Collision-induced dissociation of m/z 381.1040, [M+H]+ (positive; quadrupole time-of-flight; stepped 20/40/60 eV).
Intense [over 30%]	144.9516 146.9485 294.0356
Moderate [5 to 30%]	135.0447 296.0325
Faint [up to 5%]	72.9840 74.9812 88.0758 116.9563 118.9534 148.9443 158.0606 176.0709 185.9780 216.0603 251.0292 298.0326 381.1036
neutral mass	380.0961
formula	C18H21ClN2O3S
groups	amide, methoxy, tertiary amine, benzene ring, morpholine, thiophene, aryl chloride
name	5-chloro-N-[2-(4-methoxyphenyl)-2-(morpholin-4-yl)ethyl]thiophene-2-carboxamide
smiles	COc1ccc(C(CNC(=O)c2ccc(Cl)s2)N2CCOCC2)cc1
